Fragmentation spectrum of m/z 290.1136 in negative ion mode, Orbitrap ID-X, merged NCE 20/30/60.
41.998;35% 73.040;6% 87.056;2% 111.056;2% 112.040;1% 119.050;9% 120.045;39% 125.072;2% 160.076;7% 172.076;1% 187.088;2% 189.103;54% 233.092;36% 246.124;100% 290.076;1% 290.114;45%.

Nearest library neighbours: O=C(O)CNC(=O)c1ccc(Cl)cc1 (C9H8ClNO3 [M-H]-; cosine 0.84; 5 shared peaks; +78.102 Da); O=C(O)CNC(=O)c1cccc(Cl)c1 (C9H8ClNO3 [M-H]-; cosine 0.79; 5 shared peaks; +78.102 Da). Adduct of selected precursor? [M-H]-. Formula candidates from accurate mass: C8H18N7O3P (0.0 ppm), C15H18FN3S (+1.1 ppm), C14H17N3O4 (-3.5 ppm); 11 CHNOPSFCl formulas within 5 ppm. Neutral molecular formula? C14H17N3O4. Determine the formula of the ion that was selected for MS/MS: C14H16N3O4-. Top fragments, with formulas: 246.124 C13H16N3O2-, 189.103 C11H13N2O-, 120.045 C7H6NO-. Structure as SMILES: C1(C(=O)O)CC(NC(=O)c2ccccc2)CN1C(=O)CN. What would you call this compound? Danegaptide.
